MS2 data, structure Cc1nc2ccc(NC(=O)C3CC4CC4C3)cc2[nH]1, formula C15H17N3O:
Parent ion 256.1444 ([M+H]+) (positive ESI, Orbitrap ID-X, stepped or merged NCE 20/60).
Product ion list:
strong (>30%): 256.144
medium (5-30%): 148.087 147.079 202.098 149.071 174.066 81.070 146.071
weak (<5%): 107.060 79.054 80.049
